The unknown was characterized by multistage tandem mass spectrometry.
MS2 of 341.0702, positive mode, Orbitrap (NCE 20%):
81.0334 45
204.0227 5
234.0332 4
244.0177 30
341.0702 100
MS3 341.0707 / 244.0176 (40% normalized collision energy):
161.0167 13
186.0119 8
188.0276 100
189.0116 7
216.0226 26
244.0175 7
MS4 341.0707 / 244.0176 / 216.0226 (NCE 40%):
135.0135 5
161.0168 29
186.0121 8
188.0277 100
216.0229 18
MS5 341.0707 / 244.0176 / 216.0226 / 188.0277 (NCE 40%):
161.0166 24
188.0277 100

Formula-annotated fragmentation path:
C16H13N4O3S+, minus C5H7NO gives C11H6N3O2S+, minus CO gives C10H6N3OS+, minus CO gives C9H6N3S+
What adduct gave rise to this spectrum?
[M+H]+
Proposed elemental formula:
C16H12N4O3S
Compound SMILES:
O=C(Cn1cnc2c(sc3ncccc32)c1=O)NCc1ccco1
Record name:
N-(2-furylmethyl)-2-(4-oxopyrido[3',2':4,5]thieno[3,2-d]pyrimidin-3(4H)-yl)acetamide
